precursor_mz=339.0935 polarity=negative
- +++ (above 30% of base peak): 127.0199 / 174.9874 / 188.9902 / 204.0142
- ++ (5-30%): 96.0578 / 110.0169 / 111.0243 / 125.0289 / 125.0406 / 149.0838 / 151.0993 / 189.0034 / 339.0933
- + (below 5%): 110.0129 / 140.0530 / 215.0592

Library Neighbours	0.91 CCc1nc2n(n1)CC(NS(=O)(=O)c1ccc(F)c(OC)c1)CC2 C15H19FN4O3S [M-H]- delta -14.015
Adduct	[M-H]-
Formula	C14H17FN4O3S
Precursor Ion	C14H16FN4O3S-
Smiles	COc1cc(S(=O)(=O)NC2CCc3nc(C)nn3C2)ccc1F
Instrument	Bruker timsTOF Pro 2
Collision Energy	40 eV
Ccs	183.5
